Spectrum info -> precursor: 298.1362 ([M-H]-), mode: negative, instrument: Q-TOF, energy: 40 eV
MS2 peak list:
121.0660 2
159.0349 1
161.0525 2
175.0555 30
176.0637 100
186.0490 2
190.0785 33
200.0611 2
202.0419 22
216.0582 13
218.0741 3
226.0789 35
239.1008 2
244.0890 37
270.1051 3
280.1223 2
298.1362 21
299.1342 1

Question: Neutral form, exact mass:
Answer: 299.1434
Question: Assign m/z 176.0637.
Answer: C9H7FN3-
Question: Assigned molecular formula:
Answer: C17H18FN3O
Question: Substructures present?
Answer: amide, benzene ring, imidazole, aryl fluoride
Question: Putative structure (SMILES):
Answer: Cn1cnc(-c2ccc(F)cc2)c1NC(=O)C1CC=CCC1
